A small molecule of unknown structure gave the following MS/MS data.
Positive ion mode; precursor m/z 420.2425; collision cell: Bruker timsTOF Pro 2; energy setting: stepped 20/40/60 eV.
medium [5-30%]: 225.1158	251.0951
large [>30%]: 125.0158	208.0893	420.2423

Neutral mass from [M+H]+: 420.2425 - 1.0073 = 419.2352 Da.
Accurate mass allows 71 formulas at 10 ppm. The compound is C23H34ClN3O2 (+3.0 ppm, 8 rings plus double bonds).
Diagnostic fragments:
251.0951 C13H16ClN2O+, loss of C10H19NO
225.1158 C12H18ClN2+, loss of C11H17NO2
208.0893 C12H15ClN+, loss of C11H20N2O2
125.0158 C7H6Cl+, loss of C16H29N3O2; chlorobenzyl
The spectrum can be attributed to 3-{1-[(4-chlorophenyl)methyl]piperidin-4-yl}-1-{3-oxaspiro[5.5]undecan-9-yl}urea, C23H34ClN3O2, O=C(NC1CCN(Cc2ccc(Cl)cc2)CC1)NC1CCC2(CCOCC2)CC1.
